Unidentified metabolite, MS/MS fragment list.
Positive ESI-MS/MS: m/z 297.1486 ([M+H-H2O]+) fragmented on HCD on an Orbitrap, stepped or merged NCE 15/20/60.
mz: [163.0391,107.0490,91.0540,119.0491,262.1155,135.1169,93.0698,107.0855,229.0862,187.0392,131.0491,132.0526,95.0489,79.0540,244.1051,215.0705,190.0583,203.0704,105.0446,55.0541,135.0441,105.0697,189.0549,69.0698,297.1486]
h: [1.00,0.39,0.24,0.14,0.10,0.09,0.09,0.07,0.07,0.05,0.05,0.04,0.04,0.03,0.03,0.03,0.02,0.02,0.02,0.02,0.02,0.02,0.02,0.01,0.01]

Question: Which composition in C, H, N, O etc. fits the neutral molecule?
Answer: C19H22O4
Question: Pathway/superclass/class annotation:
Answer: Shikimates and Phenylpropanoids / Coumarins
Question: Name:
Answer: Anisocoumarin h
Question: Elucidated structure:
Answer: CC(C)=CC(O)CC(C)=CCOc1ccc2ccc(=O)oc2c1
